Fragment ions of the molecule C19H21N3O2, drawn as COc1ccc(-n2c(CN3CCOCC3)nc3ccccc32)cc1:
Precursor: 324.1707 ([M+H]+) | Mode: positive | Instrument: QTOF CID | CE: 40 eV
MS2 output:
-----
    237.103 , 61 (C15H13N2O+)
    236.095 , 2 (C15H12N2O+)
    225.103 , 6 (C14H13N2O+)
    222.080 , 36 (C14H10N2O+)
    221.072 , 2 (C14H9N2O+)
    206.084 , 100 (C14H10N2+)
    205.077 , 3 (C14H9N2+)
    194.084 , 12 (C13H10N2+)
    193.077 , 5 (C13H9N2+)
    100.076 , 39 (C5H10NO+)
-----
